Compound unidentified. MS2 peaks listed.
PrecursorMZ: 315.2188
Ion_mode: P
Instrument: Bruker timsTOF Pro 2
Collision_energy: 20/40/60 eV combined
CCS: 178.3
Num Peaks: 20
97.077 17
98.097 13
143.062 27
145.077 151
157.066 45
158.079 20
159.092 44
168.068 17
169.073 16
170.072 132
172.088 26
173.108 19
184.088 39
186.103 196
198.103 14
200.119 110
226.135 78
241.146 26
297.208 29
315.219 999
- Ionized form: [M+H]+
- Looking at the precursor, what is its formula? C18H27N4O+
- Loss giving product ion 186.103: C7H15NO
- Formula: C18H26N4O
- Sum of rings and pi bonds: 8
- In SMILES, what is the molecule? Cc1cccc2ncnc(N3CCN(CC(C)(C)O)C(C)C3)c12
